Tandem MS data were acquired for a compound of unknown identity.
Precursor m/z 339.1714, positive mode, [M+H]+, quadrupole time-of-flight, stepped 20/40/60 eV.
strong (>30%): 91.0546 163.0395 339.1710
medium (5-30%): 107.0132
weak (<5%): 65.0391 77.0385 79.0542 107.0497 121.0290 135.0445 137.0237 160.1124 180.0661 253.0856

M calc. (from [M+H]+): 339.1714 - 1.0073 = 338.1641 Da
Elemental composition C20H22N2O3 (+3.2 ppm, RDBE 11), picked from 44 formulas within 10 ppm.
Main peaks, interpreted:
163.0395 C9H7O3+, loss of C11H16N2
160.1124 C11H14N+, loss of C9H9NO3
107.0497 C7H7O+, loss of C13H16N2O2
107.0132 C6H3O2+, loss of C14H20N2O
91.0546 C7H7+, loss of C13H16N2O3; benzyl/tropylium
Portions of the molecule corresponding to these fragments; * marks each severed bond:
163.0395 *C(=O)c1cccc2c1OCCO2
160.1124 *C1CCN(Cc2ccccc2)C1
91.0546 *Cc1ccccc1
Confirmed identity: N-(1-benzylpyrrolidin-3-yl)-2,3-dihydro-1,4-benzodioxine-5-carboxamide, C20H22N2O3, c1ccc(C(=O)NC2CCN(Cc3ccccc3)C2)c2c1OCCO2
Note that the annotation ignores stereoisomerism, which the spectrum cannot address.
